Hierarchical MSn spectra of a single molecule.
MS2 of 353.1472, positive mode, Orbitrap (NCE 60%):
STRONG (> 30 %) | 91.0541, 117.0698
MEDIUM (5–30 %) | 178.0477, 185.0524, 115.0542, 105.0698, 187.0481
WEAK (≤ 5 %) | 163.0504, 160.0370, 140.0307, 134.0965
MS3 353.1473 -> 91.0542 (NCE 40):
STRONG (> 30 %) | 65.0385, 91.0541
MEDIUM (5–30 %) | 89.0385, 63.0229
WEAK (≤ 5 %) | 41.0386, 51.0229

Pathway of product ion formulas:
C18H20F3N2O2+ -(C11H13F3N2O2)-> C7H7+
Q: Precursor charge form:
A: [M+H]+
Q: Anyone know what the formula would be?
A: C18H19F3N2O2
Q: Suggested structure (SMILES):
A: C(C(=O)NC(COC)Cc1ccccc1)c1cccc(C(F)(F)F)n1
